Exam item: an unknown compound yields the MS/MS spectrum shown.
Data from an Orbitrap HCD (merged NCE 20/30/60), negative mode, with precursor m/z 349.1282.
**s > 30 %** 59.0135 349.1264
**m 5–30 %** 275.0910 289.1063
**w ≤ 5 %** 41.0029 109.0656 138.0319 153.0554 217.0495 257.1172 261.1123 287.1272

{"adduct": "[M-H]-", "precursor_ion": "C18H21O7-", "fragments": "289.1063 C16H17O5-, 275.0910 C15H15O5-, 217.0495 C12H9O4-, 59.0135 C2H3O2-, 41.0029 C2HO-", "neutral_losses": "C2H4O2 (acetic acid) to 289.1063", "formula": "C18H22O7", "smiles": "COc1cc(OC)c2c(=O)cc(CC(O)CCCCC(=O)O)oc2c1"}
